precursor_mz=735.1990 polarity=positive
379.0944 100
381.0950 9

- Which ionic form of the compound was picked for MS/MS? [2M+Na]+
- Which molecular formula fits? C15H20N2O6S
- MS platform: Bruker timsTOF Pro 2
- Collision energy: 40 eV
- Collision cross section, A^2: 272.6
